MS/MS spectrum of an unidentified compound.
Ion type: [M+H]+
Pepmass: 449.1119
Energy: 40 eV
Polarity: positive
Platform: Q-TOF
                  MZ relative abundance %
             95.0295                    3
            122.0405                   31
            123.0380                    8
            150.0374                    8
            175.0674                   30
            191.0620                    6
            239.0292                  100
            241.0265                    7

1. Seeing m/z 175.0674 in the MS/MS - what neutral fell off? C10H14N2O3S2
2. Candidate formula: C20H21FN4O3S2
3. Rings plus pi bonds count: 12
4. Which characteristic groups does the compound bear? amide, sulfonamide, thioether, benzene ring, pyrazole, aryl fluoride
5. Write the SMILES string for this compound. CSc1ccccc1NC(=O)CN(C)S(=O)(=O)c1cnn(-c2ccc(F)cc2)c1C
6. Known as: 2-[N-methyl-1-(4-fluorophenyl)-5-methyl-1H-pyrazole-4-sulfonamido]-N-[2-(methylsulfanyl)phenyl]acetamide
